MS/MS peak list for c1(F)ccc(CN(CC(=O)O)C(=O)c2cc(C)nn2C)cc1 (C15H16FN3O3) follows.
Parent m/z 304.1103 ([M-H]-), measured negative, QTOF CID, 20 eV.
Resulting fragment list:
95.0607	474
109.0452	151
136.0563	224
137.0408	242
137.0717	98
151.0748	432
164.0517	999
219.0934	117
242.1090	268
245.0962	418
260.1201	482
304.1094	799
